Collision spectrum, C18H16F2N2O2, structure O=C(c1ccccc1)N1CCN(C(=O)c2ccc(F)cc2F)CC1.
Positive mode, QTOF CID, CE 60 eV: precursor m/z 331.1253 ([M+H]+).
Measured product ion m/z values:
77.0395 = 999, 141.0164 = 807 C7H3F2O+,
105.0344 = 600, 113.0205 = 562 C6H3F2+,
133.0772 = 29
Ion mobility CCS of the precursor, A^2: 176.5
